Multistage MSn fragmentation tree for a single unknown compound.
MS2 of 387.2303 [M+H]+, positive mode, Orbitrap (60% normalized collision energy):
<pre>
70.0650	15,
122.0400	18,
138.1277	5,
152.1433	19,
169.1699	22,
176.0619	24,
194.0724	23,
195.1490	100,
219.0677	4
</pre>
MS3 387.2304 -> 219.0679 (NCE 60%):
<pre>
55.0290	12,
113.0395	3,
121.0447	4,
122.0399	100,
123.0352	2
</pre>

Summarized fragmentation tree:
C20H28FN6O+ -(C10H20N2)-> C10H8FN4O+
Suggest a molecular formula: C20H27FN6O. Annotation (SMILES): CN1CCC(C2CCN(C(=O)NCc3nc(-c4ccc(F)cc4)n[nH]3)C2)CC1.
